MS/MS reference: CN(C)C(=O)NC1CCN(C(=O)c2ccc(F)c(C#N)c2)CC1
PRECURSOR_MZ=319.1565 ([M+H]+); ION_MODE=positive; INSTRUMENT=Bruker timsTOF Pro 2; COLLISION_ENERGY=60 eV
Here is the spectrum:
| peak | M/Z | norm. int. |
| ----- | ----- | ----- |
| 1 | 72.045 | 100 |
| 2 | 120.025 | 85 |
| 3 | 148.020 | 57 |
| 4 | 100.018 | 44 |
| 5 | 148.031 | 40 |
| 6 | 171.056 | 15 |
| 7 | 116.050 | 13 |
| 8 | 148.025 | 11 |
